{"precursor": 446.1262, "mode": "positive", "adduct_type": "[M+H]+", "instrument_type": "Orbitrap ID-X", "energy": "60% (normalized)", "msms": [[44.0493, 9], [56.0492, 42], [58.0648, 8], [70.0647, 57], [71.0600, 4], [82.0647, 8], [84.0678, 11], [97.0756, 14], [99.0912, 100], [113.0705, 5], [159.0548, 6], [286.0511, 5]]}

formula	C20H21Cl2N7O
smiles	N1(Cc2nnnn2-c2ccc(C)cc2)CCN(C(=O)Nc2ccc(Cl)c(Cl)c2)CC1
